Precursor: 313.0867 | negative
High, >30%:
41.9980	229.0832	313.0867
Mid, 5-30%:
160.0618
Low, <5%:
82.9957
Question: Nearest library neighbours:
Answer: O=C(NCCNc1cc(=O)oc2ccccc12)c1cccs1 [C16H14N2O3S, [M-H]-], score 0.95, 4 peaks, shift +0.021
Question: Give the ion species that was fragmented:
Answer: [M-H]-
Question: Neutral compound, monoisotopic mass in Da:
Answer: 314.0950
Question: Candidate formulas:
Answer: C13H16ClFN4O2 (-1.9 ppm), C11H20FO7P (+2.9 ppm), C14H14N6OS (-3.2 ppm), C16H23ClS2 (+3.2 ppm); 32 CHNOPSFCl formulas within 5 ppm
Question: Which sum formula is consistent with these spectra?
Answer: C14H14N6OS
Question: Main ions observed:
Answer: 229.0832 C10H9N6O-, 160.0618 C7H6N5-, 82.9957 C4H3S-, 41.9980 CNO-
Question: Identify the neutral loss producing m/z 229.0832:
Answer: C4H4S
Question: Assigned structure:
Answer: O=C(NCCNc1ccc(-n2cccn2)nn1)c1cccs1
Question: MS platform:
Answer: Orbitrap ID-X
Question: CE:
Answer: NCE 20%
